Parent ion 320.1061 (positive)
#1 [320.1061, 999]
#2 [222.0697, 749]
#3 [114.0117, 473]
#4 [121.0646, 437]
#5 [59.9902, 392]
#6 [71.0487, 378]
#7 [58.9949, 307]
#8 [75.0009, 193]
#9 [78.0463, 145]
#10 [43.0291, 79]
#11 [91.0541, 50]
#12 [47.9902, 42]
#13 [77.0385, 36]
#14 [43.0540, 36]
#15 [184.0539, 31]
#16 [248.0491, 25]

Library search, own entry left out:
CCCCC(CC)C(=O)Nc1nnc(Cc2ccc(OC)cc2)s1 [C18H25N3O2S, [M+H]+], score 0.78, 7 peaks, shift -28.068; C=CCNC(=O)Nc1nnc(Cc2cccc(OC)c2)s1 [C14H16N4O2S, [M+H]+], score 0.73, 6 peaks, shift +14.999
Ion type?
[M+H]+
Which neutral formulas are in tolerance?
C15H17N3O3S (-0.7 ppm), C10H20F2NO6P (-2.5 ppm), C15H15ClFN5 (-3.7 ppm); 30 CHNOPSFCl formulas within 5 ppm
What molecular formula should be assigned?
C15H17N3O3S
m/z 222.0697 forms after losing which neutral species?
C5H6O2
Tentative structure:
COc1ccc(Cc2nnc(NC(=O)C3CCCO3)s2)cc1
Which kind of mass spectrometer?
Orbitrap ID-X, MSn scans merged into one pseudo-MS2
Which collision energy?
NCE 20/40/45/60 merged
